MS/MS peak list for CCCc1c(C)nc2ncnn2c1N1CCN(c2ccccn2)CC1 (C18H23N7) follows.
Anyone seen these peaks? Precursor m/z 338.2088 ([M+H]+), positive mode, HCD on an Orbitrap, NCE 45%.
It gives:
147.0913:100 218.1401:15 121.0756:10 209.0809:4 109.0507:3 96.0440:2
